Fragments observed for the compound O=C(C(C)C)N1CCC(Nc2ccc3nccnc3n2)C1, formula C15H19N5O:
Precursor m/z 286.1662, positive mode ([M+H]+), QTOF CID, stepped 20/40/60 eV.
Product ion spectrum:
**High, >30%** 171.0672 [C9H7N4+],199.0985 [C11H11N4+],286.1668 [C15H20N5O+]
**Mid, 5-30%** 130.0409 [C7H4N3+],147.0673 [C7H7N4+],216.1250 [C11H14N5+]
**Low, <5%** 184.0749,185.0827 [C10H9N4+],187.0984 [C10H11N4+],268.1560 [C15H18N5+]
Collision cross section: 161.7
